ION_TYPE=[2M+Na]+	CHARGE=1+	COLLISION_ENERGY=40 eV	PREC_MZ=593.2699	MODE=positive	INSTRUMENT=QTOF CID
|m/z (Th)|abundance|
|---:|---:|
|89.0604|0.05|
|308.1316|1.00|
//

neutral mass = 285.1399
formula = C14H23NO3S
smiles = CC(C)(C)C(O)CNS(=O)(=O)CCc1ccccc1
name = N-(2-hydroxy-3,3-dimethylbutyl)-2-phenylethane-1-sulfonamide
